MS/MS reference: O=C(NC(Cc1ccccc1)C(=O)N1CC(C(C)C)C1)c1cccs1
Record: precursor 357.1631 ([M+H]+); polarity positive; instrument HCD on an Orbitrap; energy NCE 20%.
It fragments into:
100.1117, int 100 <C6H14N+>
230.0637, int 27 <C13H12NOS+>
258.0586, int 6 <C14H12NO2S+>
110.9898, int 4 <C5H3OS+>
